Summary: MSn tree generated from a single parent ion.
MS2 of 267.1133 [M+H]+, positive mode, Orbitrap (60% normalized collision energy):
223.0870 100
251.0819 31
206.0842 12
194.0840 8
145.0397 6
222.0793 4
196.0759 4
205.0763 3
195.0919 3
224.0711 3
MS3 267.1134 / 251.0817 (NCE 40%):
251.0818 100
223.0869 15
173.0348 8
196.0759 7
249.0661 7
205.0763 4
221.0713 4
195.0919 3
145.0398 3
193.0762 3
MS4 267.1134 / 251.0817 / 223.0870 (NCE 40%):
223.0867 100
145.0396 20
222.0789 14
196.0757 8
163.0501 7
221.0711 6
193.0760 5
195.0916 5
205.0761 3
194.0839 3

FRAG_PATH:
C16H15N2O2+, minus CH4 gives C15H11N2O2+, minus CO gives C14H11N2O+
formula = C16H14N2O2
class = Diazanaphthalenes / Benzodiazines
smiles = COc1cc2ncc(-c3ccccc3)nc2cc1OC
